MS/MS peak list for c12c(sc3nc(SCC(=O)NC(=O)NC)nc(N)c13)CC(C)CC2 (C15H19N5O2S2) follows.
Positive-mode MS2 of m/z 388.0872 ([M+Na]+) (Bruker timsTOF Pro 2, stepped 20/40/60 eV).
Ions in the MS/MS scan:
m/z 163.033, intensità 0.07
m/z 205.080, intensità 0.45 "C11H13N2S+"
m/z 264.063, intensità 0.29 "C12H14N3S2+"
m/z 292.059, intensità 0.91 "C13H14N3OS2+"
m/z 314.040, intensità 1.00 "C13H13N3NaOS2+"
m/z 388.088, intensità 0.48 "C15H19N5NaO2S2+"
